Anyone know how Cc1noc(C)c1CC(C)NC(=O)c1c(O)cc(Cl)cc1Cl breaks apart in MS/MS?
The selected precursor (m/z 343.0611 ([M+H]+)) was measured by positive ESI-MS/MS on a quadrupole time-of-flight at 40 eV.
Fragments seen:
188.9510 : 100 C7H3Cl2O2+, 155.1187 : 84 C8H15N2O+, 138.0921 : 81 C8H12NO+, 96.0815 : 71 C6H10N+, 95.0733 : 18 C6H9N+, 81.0575 : 13 C5H7N+
